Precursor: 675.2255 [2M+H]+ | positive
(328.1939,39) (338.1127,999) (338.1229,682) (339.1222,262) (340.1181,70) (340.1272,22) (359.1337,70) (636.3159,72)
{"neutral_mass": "337.1096", "formula": "C15H19N3O4S", "instrument": "Bruker timsTOF Pro 2", "collision_energy": "20 eV", "ccs": "247.9"}
